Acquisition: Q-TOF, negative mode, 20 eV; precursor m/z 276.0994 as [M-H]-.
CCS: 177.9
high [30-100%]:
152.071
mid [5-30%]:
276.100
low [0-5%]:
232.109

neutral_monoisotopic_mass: 277.1063
What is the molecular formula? C13H15N3O4
From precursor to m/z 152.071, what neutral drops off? C5H4N2O2
Tentative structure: CC(C)c1ccoc1C(=O)Nc1ccn(CC(=O)O)n1
Which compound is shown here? 2-{3-[3-(propan-2-yl)furan-2-amido]-1H-pyrazol-1-yl}acetic acid
